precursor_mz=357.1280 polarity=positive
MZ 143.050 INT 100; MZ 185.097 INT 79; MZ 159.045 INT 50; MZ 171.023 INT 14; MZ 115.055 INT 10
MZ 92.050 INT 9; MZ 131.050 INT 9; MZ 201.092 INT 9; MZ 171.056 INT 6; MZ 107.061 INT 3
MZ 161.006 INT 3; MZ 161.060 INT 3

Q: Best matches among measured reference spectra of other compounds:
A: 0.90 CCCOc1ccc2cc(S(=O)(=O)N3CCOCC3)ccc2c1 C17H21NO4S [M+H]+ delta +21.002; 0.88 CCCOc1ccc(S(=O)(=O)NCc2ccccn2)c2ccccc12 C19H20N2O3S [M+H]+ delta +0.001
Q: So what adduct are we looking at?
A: [M+H]+
Q: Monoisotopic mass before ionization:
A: 356.1195
Q: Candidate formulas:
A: C13H19F3N2O6 (+3.4 ppm), C19H20N2O3S (+3.5 ppm), C17H22F2N2S2 (+4.1 ppm), C14H27Cl2N2O2P (+5.6 ppm), C12H14F6N6 (+6.5 ppm); 97 CHNOPSFCl formulas within 10 ppm
Q: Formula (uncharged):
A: C19H20N2O3S
Q: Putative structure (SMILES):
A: CCCOc1ccc2cc(S(=O)(=O)NCc3ccccn3)ccc2c1
Q: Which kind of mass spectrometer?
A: Bruker timsTOF Pro 2
Q: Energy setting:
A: 40 eV
Q: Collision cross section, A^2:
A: 189.2
